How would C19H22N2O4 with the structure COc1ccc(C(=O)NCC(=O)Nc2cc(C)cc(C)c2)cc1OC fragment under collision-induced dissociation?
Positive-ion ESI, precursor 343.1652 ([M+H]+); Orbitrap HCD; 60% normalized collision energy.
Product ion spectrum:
strong (>30%): 165.0544 [C9H9O3+]
medium (5-30%): 155.0699 122.0359 [C7H6O2+] 109.0645 [C7H9O+] 95.0488 [C6H7O+] 94.0410 [C6H6O+] 79.0539 [C6H7+]
weak (<5%): 137.0595 [C8H9O2+] 105.0444 81.0696 [C6H9+] 77.0383 [C6H5+] 66.0461
